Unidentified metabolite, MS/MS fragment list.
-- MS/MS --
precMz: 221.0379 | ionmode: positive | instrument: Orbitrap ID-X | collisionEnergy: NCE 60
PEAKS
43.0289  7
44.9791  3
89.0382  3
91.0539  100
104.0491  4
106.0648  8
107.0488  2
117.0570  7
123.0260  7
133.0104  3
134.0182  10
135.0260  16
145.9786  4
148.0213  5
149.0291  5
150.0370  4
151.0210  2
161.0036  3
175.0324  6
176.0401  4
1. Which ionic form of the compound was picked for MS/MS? [M+H]+
2. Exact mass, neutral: 220.0306
3. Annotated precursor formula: C10H9N2O2S+
4. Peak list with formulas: 176.0401 C9H8N2S+, 175.0324 C9H7N2S+, 89.0382 C7H5+
5. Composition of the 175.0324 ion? C9H7N2S+
6. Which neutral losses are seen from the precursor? CH2O2 (formic acid (or H2O + CO)) to 175.0324
7. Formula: C10H8N2O2S
8. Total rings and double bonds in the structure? 8
9. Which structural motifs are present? carboxylic acid, aniline nitrogen, benzene ring, thiazole
10. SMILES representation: Nc1nc(-c2ccc(C(=O)O)cc2)cs1
